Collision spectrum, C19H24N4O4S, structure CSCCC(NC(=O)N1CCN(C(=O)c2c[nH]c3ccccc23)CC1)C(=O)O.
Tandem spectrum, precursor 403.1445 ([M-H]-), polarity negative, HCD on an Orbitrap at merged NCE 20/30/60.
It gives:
[(41.9979, 7) | (46.9955, 29) | (126.0186, 7) | (131.0161, 6) | (174.0215, 100) | (228.1124, 13) | (260.1055, 5) | (403.1423, 3)]
